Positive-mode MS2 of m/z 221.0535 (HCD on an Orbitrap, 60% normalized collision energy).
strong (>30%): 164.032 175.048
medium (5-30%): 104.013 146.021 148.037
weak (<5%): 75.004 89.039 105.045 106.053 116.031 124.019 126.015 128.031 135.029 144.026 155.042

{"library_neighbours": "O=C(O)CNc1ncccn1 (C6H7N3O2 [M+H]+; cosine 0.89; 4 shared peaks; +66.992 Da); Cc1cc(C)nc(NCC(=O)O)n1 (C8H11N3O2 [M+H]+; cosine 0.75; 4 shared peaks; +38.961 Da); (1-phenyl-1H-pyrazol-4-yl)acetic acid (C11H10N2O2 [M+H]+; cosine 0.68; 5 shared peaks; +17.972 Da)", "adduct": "[M+H]+", "neutral_mass": "220.0460", "formula": "C8H7F3N2O2", "fragments": "175.048 C7H6F3N2+; 148.037 C6H5F3N+; 146.021 C6H3F3N+; 128.031 C6H4F2N+", "neutral_losses": "CH2O2 (formic acid (or H2O + CO)) to 175.048; C2H5NO2 (glycine) to 146.021", "smiles": "O=C(O)CNc1ccc(C(F)(F)F)cn1"}
